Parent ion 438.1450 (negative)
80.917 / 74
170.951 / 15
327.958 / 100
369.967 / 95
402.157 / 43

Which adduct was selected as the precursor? [M+Cl]-
Formula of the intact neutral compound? C21H21N7O2
Which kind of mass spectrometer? Orbitrap ID-X, MSn scans merged into one pseudo-MS2
Energy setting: stepped or merged NCE 15/20/40/60
